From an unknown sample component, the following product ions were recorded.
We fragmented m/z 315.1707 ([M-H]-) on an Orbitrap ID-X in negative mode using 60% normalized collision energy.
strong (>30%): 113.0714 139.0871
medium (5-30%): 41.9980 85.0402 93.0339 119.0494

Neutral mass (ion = [M-H]-): 315.1707 + 1.0073 = 316.1780 Da.
The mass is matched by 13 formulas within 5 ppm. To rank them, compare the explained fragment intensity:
C13H25ClN6O +0.4 ppm, 100%
C12H25N6O2P +1.0 ppm, 100%
C18H24N2O3 -2.3 ppm, 100%
C11H21FN8O2 +2.6 ppm, 100%
Fragment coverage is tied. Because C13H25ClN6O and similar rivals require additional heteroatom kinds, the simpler C18H24N2O3 is chosen (-2.3 ppm; RDBE 8).
With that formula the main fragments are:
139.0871 C7H11N2O-, loss of C11H12O2
119.0494 C8H7O-, loss of C10H16N2O2
113.0714 C5H9N2O-, loss of C13H14O2
93.0339 C6H5O-, loss of C12H18N2O2
41.9980 CNO-, loss of C17H23NO2; cyanate
Parts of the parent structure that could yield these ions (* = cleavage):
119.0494 *COc1ccccc1C*
113.0714 *NC(=O)C1CCCN1*
93.0339 *Oc1ccccc1*
Correct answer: CCCC(=O)N1CCCC1C(=O)NC1COc2ccccc2C1 with formula C18H24N2O3
